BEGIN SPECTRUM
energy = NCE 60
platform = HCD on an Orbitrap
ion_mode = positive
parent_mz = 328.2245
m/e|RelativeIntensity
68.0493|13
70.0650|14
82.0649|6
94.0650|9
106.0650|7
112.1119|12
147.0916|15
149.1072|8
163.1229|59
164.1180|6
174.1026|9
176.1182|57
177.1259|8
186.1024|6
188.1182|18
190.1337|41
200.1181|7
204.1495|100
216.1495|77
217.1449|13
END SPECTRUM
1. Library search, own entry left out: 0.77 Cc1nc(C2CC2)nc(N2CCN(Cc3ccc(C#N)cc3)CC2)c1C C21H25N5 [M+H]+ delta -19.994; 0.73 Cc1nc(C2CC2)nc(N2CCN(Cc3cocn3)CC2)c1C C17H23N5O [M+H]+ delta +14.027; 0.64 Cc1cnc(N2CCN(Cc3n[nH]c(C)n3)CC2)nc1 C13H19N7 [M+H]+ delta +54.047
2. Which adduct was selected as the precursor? [M+H]+
3. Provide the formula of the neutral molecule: C17H25N7
4. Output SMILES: Cc1nc(C2CC2)nc(N2CCN(CCn3ccnn3)CC2)c1C
